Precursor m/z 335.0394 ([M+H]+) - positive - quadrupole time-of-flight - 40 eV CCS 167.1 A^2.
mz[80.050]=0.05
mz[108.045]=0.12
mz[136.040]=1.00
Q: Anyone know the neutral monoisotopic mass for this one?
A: 334.0317
Q: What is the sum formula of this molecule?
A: C15H15BrN2O2
Q: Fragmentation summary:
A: 136.040 C7H6NO2+, 108.045 C6H6NO+, 80.050 C5H6N+
Q: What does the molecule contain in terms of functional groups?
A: amide, benzene ring, pyridine, aryl bromide
Q: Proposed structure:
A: Cc1ccc(C(=O)N(C)c2ccc(Br)c(C)c2)c(=O)[nH]1
